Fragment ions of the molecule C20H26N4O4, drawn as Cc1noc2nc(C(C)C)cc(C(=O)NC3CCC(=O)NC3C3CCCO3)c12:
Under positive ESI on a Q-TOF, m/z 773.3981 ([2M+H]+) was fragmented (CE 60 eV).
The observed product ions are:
strong (>30%): 220.1085
medium (5-30%): 168.1008 203.0816
weak (<5%): 71.0499 84.0472
